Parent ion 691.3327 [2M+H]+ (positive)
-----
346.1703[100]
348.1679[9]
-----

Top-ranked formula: C17H23N5OS
For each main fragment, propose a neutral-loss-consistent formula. 346.1703 C17H24N5OS+
Instrument: Bruker timsTOF Pro 2
Energy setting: stepped 20/40/60 eV
CCS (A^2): 278.4
